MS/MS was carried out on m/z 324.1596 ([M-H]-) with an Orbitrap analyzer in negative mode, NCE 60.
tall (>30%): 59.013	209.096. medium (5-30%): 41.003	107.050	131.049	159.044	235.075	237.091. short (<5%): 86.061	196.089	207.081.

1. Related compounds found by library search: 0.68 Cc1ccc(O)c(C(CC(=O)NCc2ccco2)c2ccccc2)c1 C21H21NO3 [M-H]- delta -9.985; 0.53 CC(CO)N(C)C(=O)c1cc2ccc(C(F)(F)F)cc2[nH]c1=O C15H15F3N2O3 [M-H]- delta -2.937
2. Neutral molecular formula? C20H23NO3
3. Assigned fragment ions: 235.075 C16H11O2-; 209.096 C15H13O-; 159.044 C10H7O2-; 131.049 C9H7O-; 107.050 C7H7O-
4. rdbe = 10
5. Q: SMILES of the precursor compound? Cc1ccc(C(CC(=O)N2CCOCC2)c2ccccc2)c(O)c1
